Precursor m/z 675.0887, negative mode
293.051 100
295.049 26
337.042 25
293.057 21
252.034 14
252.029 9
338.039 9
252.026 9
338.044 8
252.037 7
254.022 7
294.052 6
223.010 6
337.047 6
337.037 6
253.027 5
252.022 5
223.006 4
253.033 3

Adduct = [2M-H]-
Formula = C15H15ClN2O3S
Precursor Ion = C30H29Cl2N4O6S2-
Rdbe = 9
Smiles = CC(C)(C(=O)NCc1nc(C(=O)O)cs1)c1ccc(Cl)cc1
Instrument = Bruker timsTOF Pro 2
Collision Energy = 40 eV
Ccs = 246.0
